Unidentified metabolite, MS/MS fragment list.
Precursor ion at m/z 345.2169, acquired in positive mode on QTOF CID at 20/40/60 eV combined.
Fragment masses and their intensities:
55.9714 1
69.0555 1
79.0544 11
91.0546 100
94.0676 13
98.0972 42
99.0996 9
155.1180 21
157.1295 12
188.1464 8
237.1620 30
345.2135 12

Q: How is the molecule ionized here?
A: [M+H]+
Q: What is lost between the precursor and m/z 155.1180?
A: C12H14O2
Q: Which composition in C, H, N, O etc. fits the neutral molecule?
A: C20H28N2O3
Q: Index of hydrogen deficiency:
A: 8
Q: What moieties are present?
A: amide, benzene ring, piperidine
Q: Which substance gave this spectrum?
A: N-({1-[3-(benzyloxy)cyclobutanecarbonyl]piperidin-4-yl}methyl)acetamide
Q: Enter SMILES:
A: C1(C(=O)N2CCC(CNC(C)=O)CC2)CC(OCc2ccccc2)C1
